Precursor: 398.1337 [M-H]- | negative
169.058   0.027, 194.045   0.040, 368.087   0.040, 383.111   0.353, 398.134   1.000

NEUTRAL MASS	399.1406
FORMULA	C18H20F3N3O4
FRAGMENTS	383.111 C17H16F3N3O4-; 368.087 C16H13F3N3O4-; 194.045 C9H8NO4-
SMILES	COc1cc(NC(=O)Cn2nc(C(F)(F)F)c3c2CCC3)cc(OC)c1OC
INSTRUMENT	Orbitrap ID-X
COLLISION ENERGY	NCE 20
